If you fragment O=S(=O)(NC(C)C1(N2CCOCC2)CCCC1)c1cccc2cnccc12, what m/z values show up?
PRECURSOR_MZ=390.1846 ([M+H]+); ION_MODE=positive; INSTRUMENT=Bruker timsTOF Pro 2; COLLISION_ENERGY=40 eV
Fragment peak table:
[88.076, 18.0] C4H10NO+ | [95.086, 26.7] C7H11+ | [110.097, 7.3] C7H12N+ | [128.050, 72.4] C9H6N+ | [144.045, 11.1] | [146.061, 4.3] | [156.056, 12.7] | [182.155, 3.5] C11H20NO+ | [192.012, 33.4] C9H6NO2S+ | [194.028, 5.0] C9H8NO2S+ | [209.039, 100.0] | [235.054, 5.3] | [303.118, 19.7] C16H19N2O2S+
